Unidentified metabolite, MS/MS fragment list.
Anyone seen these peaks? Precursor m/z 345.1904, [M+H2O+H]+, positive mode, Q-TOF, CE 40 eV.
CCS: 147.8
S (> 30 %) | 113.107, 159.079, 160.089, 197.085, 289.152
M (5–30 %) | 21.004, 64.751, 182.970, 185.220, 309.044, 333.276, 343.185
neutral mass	326.1743
precursor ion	C18H25N4O3+
fragments	160.089 C9H10N3+, 159.079 C11H11O+
formula	C18H22N4O2
rdbe	10
groups	amide, benzene ring, piperidine
smiles	Cc1cccc(C)c1OC1CCN(c2cncc(C(N)=O)n2)CC1
